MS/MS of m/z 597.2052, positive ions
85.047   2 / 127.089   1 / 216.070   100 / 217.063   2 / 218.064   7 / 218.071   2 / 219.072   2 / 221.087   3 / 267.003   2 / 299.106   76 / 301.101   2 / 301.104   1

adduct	[2M+H]+
formula	C13H18N2O4S
fragments	299.106 C13H19N2O4S+; 216.070 C9H14NO3S+
groups	sulfone; urea; benzene ring
smiles	CS(=O)(=O)c1ccc(OCCNC(=O)NC2CC2)cc1
name	3-cyclopropyl-1-[2-(4-methanesulfonylphenoxy)ethyl]urea
instrument	Bruker timsTOF Pro 2
collision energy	40 eV
ccs	223.8
